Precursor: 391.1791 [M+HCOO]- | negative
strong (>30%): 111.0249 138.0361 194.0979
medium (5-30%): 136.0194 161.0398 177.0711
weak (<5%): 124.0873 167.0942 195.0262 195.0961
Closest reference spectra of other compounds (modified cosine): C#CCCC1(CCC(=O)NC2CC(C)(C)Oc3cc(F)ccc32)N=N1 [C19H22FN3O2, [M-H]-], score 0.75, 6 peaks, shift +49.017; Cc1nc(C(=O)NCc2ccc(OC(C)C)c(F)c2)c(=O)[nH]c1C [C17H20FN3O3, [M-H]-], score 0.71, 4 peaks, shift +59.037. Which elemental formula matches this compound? C18H23FN4O2. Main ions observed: 138.0361 C7H5FNO-; 111.0249 C6H4FO-. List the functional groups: urea; benzene ring; pyrazole; aryl fluoride. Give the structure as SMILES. Cc1nn(C)c(C)c1NC(=O)NC1CC(C)(C)Oc2cc(F)ccc21. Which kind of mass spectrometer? Bruker timsTOF Pro 2. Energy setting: 40 eV. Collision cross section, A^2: 213.0.
